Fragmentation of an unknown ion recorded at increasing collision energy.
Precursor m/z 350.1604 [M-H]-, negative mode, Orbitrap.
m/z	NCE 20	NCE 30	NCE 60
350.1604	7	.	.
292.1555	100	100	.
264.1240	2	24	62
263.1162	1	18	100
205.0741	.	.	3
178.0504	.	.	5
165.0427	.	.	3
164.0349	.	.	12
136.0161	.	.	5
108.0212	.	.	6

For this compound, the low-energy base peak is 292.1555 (C16H22NO4-) and the high-energy base peak is 263.1162 (C14H17NO4-).
fragments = 292.1555 C16H22NO4-; 264.1240 C14H18NO4-; 263.1162 C14H17NO4-
formula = C18H25NO6
smiles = CCOc1cc(C(=O)N(C)CC2CCCCO2)ccc1OCC(=O)O
